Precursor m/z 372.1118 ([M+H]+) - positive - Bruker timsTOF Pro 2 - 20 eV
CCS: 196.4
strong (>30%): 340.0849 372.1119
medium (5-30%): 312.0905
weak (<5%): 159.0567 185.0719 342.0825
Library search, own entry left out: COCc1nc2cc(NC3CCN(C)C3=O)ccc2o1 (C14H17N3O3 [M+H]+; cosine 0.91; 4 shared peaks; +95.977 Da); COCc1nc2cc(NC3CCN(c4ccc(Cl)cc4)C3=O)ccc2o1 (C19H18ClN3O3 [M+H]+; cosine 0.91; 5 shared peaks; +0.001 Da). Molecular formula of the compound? C19H18ClN3O3. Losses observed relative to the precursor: CH4O (methanol) to 340.0849. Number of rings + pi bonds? 12. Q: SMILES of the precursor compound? COCc1nc2cc(NC3CCN(c4cccc(Cl)c4)C3=O)ccc2o1.
